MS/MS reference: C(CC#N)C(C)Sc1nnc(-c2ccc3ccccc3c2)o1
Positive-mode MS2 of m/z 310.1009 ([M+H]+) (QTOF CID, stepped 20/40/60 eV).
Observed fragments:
115.055 70
126.047 24 C10H6+
127.055 675 C10H7+
153.058 270
154.065 265
155.052 266
159.027 60
186.038 282
195.056 49 C12H7N2O+
229.044 999 C12H9N2OS+
250.134 54
310.101 93 C17H16N3OS+
